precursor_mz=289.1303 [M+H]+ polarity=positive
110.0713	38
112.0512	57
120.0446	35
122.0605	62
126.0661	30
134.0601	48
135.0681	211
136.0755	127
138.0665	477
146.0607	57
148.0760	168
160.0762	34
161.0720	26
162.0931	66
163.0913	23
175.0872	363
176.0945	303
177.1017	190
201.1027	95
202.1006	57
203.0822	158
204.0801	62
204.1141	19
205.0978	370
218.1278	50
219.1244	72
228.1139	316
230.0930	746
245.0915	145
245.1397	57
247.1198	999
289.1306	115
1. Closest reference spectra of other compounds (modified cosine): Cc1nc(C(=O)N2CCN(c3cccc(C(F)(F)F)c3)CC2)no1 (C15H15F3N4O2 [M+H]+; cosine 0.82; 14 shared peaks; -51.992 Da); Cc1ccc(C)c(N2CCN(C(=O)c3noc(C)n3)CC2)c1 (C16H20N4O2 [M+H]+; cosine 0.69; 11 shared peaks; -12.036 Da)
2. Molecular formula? C14H16N4O3
3. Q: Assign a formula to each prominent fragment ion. 247.1198 C12H15N4O2+, 205.0978 C11H13N2O2+, 177.1017 C10H13N2O+, 176.0945 C10H12N2O+, 175.0872 C10H11N2O+, 148.0760 C9H10NO+, 138.0665 C6H8N3O+, 135.0681 C6H7N4+
4. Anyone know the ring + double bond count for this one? 9
5. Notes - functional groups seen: amide; phenol; aniline nitrogen; benzene ring; piperazine
6. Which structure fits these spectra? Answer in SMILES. Cc1nc(C(=O)N2CCN(c3ccc(O)cc3)CC2)no1
7. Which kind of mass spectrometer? Bruker timsTOF Pro 2
8. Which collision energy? 20 eV
9. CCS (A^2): 172.0
